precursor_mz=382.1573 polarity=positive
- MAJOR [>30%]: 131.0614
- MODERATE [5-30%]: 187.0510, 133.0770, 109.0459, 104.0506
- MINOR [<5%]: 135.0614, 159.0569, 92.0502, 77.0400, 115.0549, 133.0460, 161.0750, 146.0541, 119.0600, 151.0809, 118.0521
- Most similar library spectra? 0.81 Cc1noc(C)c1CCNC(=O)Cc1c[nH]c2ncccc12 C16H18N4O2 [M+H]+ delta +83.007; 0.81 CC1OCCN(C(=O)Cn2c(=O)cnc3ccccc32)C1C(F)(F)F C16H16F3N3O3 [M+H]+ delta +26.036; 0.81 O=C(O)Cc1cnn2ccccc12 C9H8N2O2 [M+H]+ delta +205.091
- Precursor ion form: [M+H]+
- Neutral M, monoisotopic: 381.1489
- what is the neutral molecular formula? C21H20FN3O3
- Translate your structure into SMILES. CC1C(c2cccc(F)c2)OCCN1C(=O)Cn1c(=O)cnc2ccccc21
- Instrument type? Bruker timsTOF Pro 2
- Energy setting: 60 eV
- CCS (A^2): 186.8
